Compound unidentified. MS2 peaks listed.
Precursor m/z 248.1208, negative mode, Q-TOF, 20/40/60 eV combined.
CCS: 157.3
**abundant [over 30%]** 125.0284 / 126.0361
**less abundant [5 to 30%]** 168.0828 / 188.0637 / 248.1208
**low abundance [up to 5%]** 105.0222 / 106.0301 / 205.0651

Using [M-H]-, the arithmetic 248.1208 + 1.0073 gives 249.1281 Da for M.
10 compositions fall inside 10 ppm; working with C13H16FN3O (+1.3 ppm; RDBE 7).
Interpretation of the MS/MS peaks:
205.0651 C10H8FN3O-, loss of C3H7
188.0637 C10H7FN3-, loss of C3H8O
168.0828 C9H11FNO-, loss of C4H4N2
126.0361 C6H5FNO-, loss of C7H10N2
125.0284 C6H4FNO-, loss of C7H11N2
105.0222 C6H3NO-, loss of C7H12FN2
Fragment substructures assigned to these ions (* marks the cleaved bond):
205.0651 *Oc1cc(F)ccc1NCc1ncc[nH]1
188.0637 *c1cc(F)ccc1NCc1ncc[nH]1
168.0828 *Nc1ccc(F)cc1OCCC
126.0361 *Nc1ccc(F)cc1O*
Output: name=4-fluoro-N-[(1H-imidazol-2-yl)methyl]-2-propoxyaniline; formula=C13H16FN3O; smiles=CCCOc1cc(F)ccc1NCc1ncc[nH]1
